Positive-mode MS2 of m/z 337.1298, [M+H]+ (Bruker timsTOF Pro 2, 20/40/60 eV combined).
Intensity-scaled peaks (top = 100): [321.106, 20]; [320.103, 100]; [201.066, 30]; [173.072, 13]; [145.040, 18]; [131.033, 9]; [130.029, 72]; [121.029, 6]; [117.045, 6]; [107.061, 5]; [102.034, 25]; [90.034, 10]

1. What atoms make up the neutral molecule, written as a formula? C18H16N4O3
2. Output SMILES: CCn1nc(C(=O)Nc2ccc(C(N)=O)cc2)c2ccccc2c1=O
